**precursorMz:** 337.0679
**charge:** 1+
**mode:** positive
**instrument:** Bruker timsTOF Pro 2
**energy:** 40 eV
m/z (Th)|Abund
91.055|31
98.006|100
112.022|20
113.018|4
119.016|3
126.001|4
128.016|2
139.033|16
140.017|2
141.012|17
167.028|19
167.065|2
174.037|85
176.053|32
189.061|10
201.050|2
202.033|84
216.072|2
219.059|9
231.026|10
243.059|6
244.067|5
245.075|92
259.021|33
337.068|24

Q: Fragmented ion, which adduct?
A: [M+H]+
Q: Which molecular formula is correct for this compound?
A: C15H16N2O3S2
Q: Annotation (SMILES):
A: O=C(NC1CCS(=O)(=O)C1)c1cnc(Cc2ccccc2)s1
